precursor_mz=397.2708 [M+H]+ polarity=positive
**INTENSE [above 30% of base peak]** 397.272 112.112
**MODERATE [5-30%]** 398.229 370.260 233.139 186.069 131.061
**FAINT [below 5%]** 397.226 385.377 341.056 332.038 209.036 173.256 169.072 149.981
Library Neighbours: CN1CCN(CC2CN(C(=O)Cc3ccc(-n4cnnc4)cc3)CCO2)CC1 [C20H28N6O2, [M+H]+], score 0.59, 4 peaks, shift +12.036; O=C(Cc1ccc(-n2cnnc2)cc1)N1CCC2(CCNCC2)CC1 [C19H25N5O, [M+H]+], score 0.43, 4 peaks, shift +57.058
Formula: C22H32N6O
Precursor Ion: C22H33N6O+
Fragments: 370.260 C21H32N5O+, 112.112 C7H14N+
Neutral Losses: CHN (hydrogen cyanide) to 370.260
Groups: amide, tertiary amine, benzene ring, piperidine, piperazine
Smiles: CN1CCN(CC2(C)CCN(C(=O)Cc3ccc(-n4cnnc4)cc3)CC2)CC1
Instrument: Bruker timsTOF Pro 2
Collision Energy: stepped 20/40/60 eV
Ccs: 209.0
